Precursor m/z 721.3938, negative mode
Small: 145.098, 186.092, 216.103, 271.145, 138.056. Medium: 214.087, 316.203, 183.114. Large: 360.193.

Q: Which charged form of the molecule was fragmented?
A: [2M-H]-
Q: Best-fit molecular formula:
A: C19H27N3O4
Q: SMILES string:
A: Cc1ccc(CN2CC(C(=O)N(CCN(C)C)CC(=O)O)CC2=O)cc1
Q: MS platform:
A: Bruker timsTOF Pro 2
Q: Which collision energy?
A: 40 eV
Q: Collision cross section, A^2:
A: 262.6
